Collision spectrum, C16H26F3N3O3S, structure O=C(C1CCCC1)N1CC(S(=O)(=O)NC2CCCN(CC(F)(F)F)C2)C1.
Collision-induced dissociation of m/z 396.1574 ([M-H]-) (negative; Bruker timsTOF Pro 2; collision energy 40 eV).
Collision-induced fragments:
64.970 (12) HO2S-,
112.077 (100) C6H10NO-,
141.083 (13) C7H10FN2-,
152.107 (11) C9H14NO-,
167.098 (18),
167.119 (10),
176.119 (14),
245.058 (94) C7H12F3N2O2S-,
272.177 (12),
312.189 (51),
376.152 (10) C16H24F2N3O3S-,
396.158 (36) C16H25F3N3O3S-
